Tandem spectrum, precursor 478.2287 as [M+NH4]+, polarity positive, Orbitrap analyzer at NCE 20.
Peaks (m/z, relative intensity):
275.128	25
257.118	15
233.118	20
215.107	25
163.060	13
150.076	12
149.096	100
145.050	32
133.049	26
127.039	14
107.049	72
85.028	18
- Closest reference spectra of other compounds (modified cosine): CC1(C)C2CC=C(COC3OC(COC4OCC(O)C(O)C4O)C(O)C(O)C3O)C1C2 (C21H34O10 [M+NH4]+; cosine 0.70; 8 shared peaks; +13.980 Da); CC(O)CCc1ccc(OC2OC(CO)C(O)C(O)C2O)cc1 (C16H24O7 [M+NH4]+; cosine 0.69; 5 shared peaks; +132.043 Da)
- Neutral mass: 460.1945
- Formula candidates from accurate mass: C21H32O11 (+0.9 ppm), C25H30ClF5 (-1.6 ppm), C13H27F3N10O3S (+1.8 ppm), C20H36ClF3N2S2 (-2.6 ppm); 107 CHNOPSFCl formulas within 5 ppm
- Composition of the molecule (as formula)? C21H32O11
- Major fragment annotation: 149.096 C10H13O+; 145.050 C6H9O4+; 107.049 C7H7O+
- How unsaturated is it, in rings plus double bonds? 6
- Write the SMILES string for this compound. CC(CCc1ccc(O)cc1)OC1OC(COC2OC(CO)C(O)C2O)C(O)C(O)C1O
- Name: 6''-Arabinosylrhododendrin
- Known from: Betula platyphylla, Betula pendula
